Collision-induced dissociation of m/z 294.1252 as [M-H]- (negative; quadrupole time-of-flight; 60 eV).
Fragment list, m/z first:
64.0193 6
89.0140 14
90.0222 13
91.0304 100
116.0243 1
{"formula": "C17H17N3O2", "groups": "amide, nitrile, benzene ring", "smiles": "N#Cc1ccc(C(=O)NCC2CCOC2c2ccccc2)[nH]1"}
